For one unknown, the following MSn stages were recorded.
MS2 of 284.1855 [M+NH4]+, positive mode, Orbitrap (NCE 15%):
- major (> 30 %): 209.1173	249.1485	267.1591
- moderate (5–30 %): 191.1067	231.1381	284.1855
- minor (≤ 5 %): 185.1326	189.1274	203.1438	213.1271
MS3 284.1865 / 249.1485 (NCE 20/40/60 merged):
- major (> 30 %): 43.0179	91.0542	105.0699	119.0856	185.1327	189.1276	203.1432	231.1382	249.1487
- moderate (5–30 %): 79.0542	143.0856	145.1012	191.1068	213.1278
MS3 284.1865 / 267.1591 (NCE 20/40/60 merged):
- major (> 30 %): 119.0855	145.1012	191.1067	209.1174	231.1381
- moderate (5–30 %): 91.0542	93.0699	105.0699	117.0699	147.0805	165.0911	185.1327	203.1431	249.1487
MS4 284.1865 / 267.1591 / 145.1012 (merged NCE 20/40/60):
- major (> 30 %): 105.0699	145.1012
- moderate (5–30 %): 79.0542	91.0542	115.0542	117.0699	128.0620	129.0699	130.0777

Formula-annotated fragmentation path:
C15H26NO4+, minus H5NO gives C15H21O3+
C15H26NO4+, minus H3N gives C15H23O4+, minus C4H10O4 gives C11H13+
1. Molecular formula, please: C15H22O4
2. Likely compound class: Organic oxygen compounds > Organooxygen compounds > Alcohols and polyols
3. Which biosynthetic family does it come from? Terpenoids > Sesquiterpenoids > Iphionane sesquiterpenoids
4. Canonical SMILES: C12(C)CCC(C(=C)C(=O)O)CC1(C(C)=O)C(O)CC2
5. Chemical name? Cyperanic acid
